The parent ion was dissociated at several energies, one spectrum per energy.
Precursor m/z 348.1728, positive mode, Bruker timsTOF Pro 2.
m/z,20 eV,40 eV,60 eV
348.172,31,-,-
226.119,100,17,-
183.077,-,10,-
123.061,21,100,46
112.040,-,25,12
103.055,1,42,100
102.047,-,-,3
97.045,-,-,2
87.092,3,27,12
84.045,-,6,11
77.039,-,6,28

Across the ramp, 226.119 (C10H16N3O3+) is the base peak at the low end and 103.055 (C8H7+) at the high end.
Adduct	[M+H]+
Formula	C18H22FN3O3
Smiles	CC(c1ccccc1F)N1CCN(C(=O)CN2C(=O)CCC2=O)CC1
Name	1-(2-{4-[1-(2-fluorophenyl)ethyl]piperazin-1-yl}-2-oxoethyl)pyrrolidine-2,5-dione
